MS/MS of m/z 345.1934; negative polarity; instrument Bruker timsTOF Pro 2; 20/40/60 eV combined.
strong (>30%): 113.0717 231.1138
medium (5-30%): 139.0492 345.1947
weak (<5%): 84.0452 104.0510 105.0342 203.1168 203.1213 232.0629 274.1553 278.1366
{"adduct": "[M-H]-", "candidate_formulas": "C18H26N4O3 (+0.5 ppm), C12H27N8O2P (+3.5 ppm), C13H26F4N4O2 (+4.3 ppm), C11H23FN10O2 (+5.0 ppm), C18H31FO3S (+8.3 ppm); 28 CHNOPSFCl formulas within 10 ppm", "formula": "C18H26N4O3", "fragments": "231.1138 C13H15N2O2-; 203.1213 C12H15N2O-; 113.0717 C5H9N2O-", "rdbe": "8", "smiles": "CCC(C)NC(=O)c1cccc(CNC(=O)N2CCNC(=O)CC2)c1", "name": "N-({3-[(butan-2-yl)carbamoyl]phenyl}methyl)-5-oxo-1,4-diazepane-1-carboxamide"}
